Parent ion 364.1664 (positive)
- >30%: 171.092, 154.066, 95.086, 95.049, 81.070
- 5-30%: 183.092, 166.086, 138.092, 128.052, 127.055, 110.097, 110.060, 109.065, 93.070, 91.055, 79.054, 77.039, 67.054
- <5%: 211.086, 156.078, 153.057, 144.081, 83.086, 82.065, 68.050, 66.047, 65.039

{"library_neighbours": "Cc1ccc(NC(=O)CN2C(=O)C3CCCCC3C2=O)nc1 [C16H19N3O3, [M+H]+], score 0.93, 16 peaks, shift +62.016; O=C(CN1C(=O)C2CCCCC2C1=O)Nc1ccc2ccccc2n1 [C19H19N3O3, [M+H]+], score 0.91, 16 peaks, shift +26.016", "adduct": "[M+H]+", "formula": "C21H21N3O3", "smiles": "c1(-c2ccc(NC(=O)CN3C(=O)C4CCCCC4C3=O)nc2)ccccc1", "instrument": "Bruker timsTOF Pro 2", "collision_energy": "60 eV", "ccs": "193.8"}
